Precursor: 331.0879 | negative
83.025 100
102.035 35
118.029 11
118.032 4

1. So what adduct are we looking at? [M-H]-
2. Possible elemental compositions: C10H11F3N8O2 (-1.6 ppm), C15H16N4O3S (+2.6 ppm), C20H13FN2O2 (-2.8 ppm), C12H22F2O4S2 (+7.3 ppm), C10H14F2N8OS (-8.3 ppm); 82 CHNOPSFCl formulas within 10 ppm
3. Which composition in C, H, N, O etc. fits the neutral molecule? C15H16N4O3S
4. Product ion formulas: 118.029 C7H4NO-; 102.035 C7H4N-; 83.025 C3H3N2O-
5. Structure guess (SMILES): Cc1nc(C2(NS(=O)(=O)c3ccc(C#N)cc3)CCCC2)no1
6. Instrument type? Bruker timsTOF Pro 2
7. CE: 60 eV
8. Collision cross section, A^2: 170.2
